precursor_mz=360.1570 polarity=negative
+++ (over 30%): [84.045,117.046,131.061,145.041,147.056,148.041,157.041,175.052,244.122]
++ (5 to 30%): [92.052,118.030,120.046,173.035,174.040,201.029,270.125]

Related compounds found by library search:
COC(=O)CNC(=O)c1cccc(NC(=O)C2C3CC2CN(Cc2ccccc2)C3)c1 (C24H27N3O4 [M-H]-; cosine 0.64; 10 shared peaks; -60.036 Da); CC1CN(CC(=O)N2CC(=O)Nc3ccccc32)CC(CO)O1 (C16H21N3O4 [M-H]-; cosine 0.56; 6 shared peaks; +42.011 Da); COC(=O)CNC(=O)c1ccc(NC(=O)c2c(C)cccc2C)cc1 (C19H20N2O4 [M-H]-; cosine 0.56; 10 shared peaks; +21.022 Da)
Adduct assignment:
[M-H]-
Empirical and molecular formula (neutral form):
C18H23N3O5
Write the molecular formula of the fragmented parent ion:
C18H22N3O5-
Give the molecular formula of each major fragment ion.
175.052 C9H7N2O2-; 117.046 C7H5N2-; 84.045 C4H6NO-
To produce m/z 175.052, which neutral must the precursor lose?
C9H15NO3
SMILES:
CCC(C(=O)Nc1cccc(C(=O)NCC(=O)OC)c1)N1CCCC1=O
Which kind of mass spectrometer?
Bruker timsTOF Pro 2
Energy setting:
60 eV
Collision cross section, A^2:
194.2
